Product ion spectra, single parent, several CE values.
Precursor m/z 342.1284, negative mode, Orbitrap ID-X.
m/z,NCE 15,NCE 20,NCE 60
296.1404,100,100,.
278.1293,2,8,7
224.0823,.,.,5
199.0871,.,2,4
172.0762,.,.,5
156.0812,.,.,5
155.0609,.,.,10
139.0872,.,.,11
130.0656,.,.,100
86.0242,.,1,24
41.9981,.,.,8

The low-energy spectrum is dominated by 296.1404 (C17H18N3O2-), the high-energy spectrum by 130.0656 (C9H8N-).
1. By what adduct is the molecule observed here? [M-H]-
2. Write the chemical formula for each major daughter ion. 296.1404 C17H18N3O2-, 139.0872 C7H11N2O-, 130.0656 C9H8N-
3. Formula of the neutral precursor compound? C18H21N3O2S
4. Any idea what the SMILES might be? C1CC1CNC(=O)C1CSCN1C(=O)c1cc2cccc(C)c2[nH]1
